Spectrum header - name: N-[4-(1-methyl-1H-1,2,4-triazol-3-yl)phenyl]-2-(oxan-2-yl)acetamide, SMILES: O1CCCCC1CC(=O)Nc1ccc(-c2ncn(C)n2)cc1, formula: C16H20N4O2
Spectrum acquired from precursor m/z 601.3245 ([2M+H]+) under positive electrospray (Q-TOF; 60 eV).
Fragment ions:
175.0985 ... 100 C9H11N4+
85.0646 ... 25 C5H9O+
301.1642 ... 11 C16H21N4O2+
283.1547 ... 7 C16H19N4O+
Ion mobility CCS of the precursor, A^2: 253.5
